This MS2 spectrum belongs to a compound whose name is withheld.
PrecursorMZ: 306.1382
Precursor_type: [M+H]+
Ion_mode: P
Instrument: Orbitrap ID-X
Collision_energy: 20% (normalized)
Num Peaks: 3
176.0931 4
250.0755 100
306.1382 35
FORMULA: C14H19N5OS
SMILES: Cc1cccc(-c2nc(NC(=O)CSC(C)(C)C)n[nH]2)n1
NAME: 2-(tert-butylsulfanyl)-N-[5-(6-methylpyridin-2-yl)-4H-1,2,4-triazol-3-yl]acetamide
